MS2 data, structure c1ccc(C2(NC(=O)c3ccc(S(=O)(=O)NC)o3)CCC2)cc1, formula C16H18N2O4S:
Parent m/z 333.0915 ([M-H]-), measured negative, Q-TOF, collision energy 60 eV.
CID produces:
mass=184.0732;height=115
mass=170.0606;height=102
mass=156.0789;height=135
mass=142.0655;height=649
mass=103.0400;height=88
mass=96.0479;height=79
mass=93.9962;height=423
mass=91.9807;height=87
mass=84.0467;height=177
mass=81.0224;height=1000
mass=80.9656;height=95
mass=79.9559;height=77
mass=77.0396;height=63
mass=66.0360;height=76
mass=64.9709;height=288
mass=63.9629;height=628
CCS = 185.8
